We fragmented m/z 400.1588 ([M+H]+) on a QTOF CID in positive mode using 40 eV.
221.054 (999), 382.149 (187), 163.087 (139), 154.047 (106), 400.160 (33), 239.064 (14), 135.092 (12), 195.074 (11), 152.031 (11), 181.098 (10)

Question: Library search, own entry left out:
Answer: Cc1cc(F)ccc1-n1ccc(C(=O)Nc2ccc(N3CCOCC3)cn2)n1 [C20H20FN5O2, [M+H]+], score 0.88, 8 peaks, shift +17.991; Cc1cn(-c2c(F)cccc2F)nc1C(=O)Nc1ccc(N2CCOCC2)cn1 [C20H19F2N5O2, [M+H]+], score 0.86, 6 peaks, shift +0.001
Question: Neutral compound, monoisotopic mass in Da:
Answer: 399.1507
Question: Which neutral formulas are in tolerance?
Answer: C11H22FN7O8 (+0.3 ppm), C20H19F2N5O2 (+2.1 ppm), C16H27F2NO6S (-3.0 ppm), C14H30ClN5O2S2 (-3.6 ppm), C13H26ClF4N3O4 (-8.2 ppm); 117 CHNOPSFCl formulas within 10 ppm
Question: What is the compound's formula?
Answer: C20H19F2N5O2
Question: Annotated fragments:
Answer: 382.149 C20H18F2N5O+; 221.054 C11H7F2N2O+; 163.087 C9H11N2O+
Question: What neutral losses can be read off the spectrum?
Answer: H2O (water) to 382.149
Question: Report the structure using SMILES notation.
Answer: Cc1cc(C(=O)Nc2ccc(N3CCOCC3)cn2)nn1-c1c(F)cccc1F
